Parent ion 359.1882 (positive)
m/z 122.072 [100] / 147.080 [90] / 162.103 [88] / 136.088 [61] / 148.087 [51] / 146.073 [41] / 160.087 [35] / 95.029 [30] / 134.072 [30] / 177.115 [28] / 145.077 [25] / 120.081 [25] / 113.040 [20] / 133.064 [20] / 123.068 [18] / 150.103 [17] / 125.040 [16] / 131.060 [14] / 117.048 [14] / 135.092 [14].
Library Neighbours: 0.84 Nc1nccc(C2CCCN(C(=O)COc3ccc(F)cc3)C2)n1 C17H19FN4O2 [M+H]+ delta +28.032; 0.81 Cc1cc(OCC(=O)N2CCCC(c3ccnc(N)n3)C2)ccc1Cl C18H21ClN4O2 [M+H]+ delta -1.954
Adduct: [M+H]+
Neutral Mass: 358.1805
Formula: C19H23FN4O2
Fragments: 162.103 C9H12N3+, 147.080 C10H11O+, 122.072 C6H8N3+
Smiles: c1(OC(C)(C)C(=O)N2CCCC(c3ccnc(N)n3)C2)ccc(F)cc1
Instrument: Bruker timsTOF Pro 2
Collision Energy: 60 eV
Ccs: 179.5
